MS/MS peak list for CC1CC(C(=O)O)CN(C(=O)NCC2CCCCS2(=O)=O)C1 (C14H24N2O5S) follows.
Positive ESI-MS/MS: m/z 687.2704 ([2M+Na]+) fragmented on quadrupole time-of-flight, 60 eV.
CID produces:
peak 166.084 / 5 C7H13NNaO2+;
peak 186.057 / 3 C6H13NNaO2S+;
peak 212.036 / 9 C9H10NO3S+;
peak 355.130 / 100 C14H24N2NaO5S+
CCS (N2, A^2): 241.2
